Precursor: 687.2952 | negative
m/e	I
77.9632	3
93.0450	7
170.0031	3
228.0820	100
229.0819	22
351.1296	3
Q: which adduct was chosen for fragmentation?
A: [2M-H]-
Q: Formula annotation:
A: C14H24N4O4S
Q: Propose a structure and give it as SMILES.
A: c1cc(NC(=O)NC(CC)CO)ncc1S(=O)(=O)NC(C)(C)C
Q: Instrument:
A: Bruker timsTOF Pro 2
Q: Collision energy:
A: 60 eV
Q: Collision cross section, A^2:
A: 249.2
